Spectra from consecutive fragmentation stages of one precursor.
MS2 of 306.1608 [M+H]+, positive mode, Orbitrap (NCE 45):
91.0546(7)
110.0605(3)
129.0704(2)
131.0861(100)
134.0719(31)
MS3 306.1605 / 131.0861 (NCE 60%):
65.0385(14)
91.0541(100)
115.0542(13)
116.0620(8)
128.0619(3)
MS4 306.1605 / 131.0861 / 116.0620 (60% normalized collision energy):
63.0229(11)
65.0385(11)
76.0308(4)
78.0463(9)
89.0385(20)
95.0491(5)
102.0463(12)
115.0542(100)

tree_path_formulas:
C19H20N3O+, minus C9H9N3O gives C10H11+, minus CH3 gives C9H8+
Empirical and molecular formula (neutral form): C19H19N3O. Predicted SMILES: Cc1cccnc1-c1noc(CC2CCCc3ccccc32)n1.
